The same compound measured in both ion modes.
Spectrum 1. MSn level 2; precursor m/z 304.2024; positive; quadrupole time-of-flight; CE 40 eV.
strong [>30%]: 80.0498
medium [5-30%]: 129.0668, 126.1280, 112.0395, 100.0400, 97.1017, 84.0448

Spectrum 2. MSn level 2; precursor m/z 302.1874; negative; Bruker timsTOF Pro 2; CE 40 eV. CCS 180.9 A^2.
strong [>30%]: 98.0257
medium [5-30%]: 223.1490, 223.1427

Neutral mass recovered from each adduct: 303.1951 from 304.2024 as [M+H]+; 303.1947 from 302.1874 as [M-H]-.
formula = C17H25N3O2
fragments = from the [M+H]+ precursor, 129.0668 C5H9N2O2+, 112.0395 C5H6NO2+, 100.0400 C4H6NO2+, 84.0448 C4H6NO+, 80.0498 C5H6N+
smiles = C1CCCCC(N2CC(C(=O)NCc3ccc[nH]3)CC2=O)C1
